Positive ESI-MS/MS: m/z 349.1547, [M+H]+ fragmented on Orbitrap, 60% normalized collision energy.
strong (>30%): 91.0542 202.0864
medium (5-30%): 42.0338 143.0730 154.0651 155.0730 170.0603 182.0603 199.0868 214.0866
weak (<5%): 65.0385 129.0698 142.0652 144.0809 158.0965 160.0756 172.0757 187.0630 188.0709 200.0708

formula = C21H20N2O3
groups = ester; amide; methoxy; benzene ring; indole
smiles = O(C)C(=O)c1ccc2[nH]c3c(c2c1)CCN(C(=O)Cc1ccccc1)C3
